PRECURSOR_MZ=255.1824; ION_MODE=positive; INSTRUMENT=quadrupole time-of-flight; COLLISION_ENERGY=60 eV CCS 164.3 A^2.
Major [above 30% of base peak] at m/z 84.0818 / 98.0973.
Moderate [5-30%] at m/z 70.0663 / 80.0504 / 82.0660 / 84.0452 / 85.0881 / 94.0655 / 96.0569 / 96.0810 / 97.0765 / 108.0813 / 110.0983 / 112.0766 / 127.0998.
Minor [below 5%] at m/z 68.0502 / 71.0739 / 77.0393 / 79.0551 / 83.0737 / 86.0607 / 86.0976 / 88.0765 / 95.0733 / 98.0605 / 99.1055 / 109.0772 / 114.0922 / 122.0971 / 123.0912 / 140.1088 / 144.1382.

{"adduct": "[M+H]+", "formula": "C12H22N4O2", "rdbe": "4", "groups": "methoxy, tertiary amine, morpholine", "smiles": "COCC1CN(Cc2cnnn2C)CC(C)(C)O1", "name": "6-(methoxymethyl)-2,2-dimethyl-4-[(1-methyl-1H-1,2,3-triazol-5-yl)methyl]morpholine"}
